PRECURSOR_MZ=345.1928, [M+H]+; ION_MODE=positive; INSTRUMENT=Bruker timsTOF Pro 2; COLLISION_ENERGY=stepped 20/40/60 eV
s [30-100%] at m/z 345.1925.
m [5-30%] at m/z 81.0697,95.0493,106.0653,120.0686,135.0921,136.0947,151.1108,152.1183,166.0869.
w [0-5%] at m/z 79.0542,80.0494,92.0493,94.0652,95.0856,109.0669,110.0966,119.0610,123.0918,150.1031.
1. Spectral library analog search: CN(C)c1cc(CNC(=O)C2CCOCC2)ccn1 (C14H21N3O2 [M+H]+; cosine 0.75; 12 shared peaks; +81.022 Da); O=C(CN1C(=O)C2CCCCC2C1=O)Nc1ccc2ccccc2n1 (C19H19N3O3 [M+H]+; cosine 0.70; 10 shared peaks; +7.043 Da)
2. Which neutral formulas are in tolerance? C15H25FN4O4 (-1.3 ppm), C18H24N4O3 (+2.0 ppm), C10H28N6O5S (+3.9 ppm), C12H25N8O2P (+5.0 ppm), C11H21FN10O2 (+6.5 ppm); 43 CHNOPSFCl formulas within 10 ppm
3. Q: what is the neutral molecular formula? C18H24N4O3
4. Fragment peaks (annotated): 166.0869 C9H12NO2+, 152.1183 C8H14N3+, 150.1031 C8H12N3+, 135.0921 C8H11N2+, 120.0686 C7H8N2+, 106.0653 C7H8N+, 95.0493 C6H7O+, 81.0697 C6H9+
5. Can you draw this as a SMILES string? C1CCCC2C(=O)N(CC(=O)NCc3ccnc(N(C)C)c3)C(=O)C12
6. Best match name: N-{[2-(dimethylamino)pyridin-4-yl]methyl}-2-(1,3-dioxo-octahydro-1H-isoindol-2-yl)acetamide
